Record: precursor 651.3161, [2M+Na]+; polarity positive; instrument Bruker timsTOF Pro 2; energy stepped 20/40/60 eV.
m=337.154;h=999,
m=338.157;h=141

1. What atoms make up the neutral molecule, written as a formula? C18H22N2O3
2. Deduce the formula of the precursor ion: C36H44N4NaO6+
